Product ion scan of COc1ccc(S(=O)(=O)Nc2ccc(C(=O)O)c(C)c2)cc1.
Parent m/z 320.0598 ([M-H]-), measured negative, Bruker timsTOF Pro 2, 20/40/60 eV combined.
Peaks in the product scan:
92.027 | 55 / 105.059 | 20 / 108.023 | 56 / 157.066 | 44 / 196.077 | 68 / 197.085 | 401 / 261.047 | 218 / 276.071 | 241 / 320.061 | 1000
CCS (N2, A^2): 175.2
